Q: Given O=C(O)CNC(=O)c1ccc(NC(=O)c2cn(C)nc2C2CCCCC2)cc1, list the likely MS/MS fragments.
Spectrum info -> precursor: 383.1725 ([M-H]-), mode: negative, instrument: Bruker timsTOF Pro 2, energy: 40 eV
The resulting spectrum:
<ions>
  <peak MZ="92.051" ab="11.9"/>
  <peak MZ="116.050" ab="22.0"/>
  <peak MZ="163.124" ab="19.4"/>
  <peak MZ="173.071" ab="19.8"/>
  <peak MZ="282.162" ab="100.0"/>
  <peak MZ="312.172" ab="11.5"/>
  <peak MZ="337.168" ab="32.9"/>
  <peak MZ="339.183" ab="28.0"/>
</ions>
